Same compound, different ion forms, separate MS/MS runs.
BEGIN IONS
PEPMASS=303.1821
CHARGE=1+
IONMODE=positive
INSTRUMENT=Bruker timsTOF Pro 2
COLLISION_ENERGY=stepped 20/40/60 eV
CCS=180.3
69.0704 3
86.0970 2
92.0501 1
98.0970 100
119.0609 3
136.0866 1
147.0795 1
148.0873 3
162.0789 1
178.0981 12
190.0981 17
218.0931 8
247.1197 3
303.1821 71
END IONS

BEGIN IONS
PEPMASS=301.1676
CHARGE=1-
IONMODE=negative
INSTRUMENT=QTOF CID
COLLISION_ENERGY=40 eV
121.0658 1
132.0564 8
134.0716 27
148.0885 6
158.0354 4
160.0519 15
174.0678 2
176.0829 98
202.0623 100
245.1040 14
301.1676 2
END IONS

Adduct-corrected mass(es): 302.1748 from 303.1821 as [M+H]+, 302.1749 from 301.1676 as [M-H]-.
Formula: C16H22N4O2
Fragments: from the [M-H]- precursor, 245.1040 C12H13N4O2-, 202.0623 C10H8N3O2-, 176.0829 C9H10N3O-, 160.0519 C8H6N3O-, 134.0716 C7H8N3-
Smiles: Cc1ccc(-c2n[nH]c(NC(=O)CN3CC(C)(C)C3)c2C)o1
